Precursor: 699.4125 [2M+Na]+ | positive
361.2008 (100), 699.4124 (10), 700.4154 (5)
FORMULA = C20H26N4O
FRAGMENTS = 361.2008 C20H26N4NaO+
INSTRUMENT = Bruker timsTOF Pro 2
COLLISION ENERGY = stepped 20/40/60 eV
CCS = 279.1
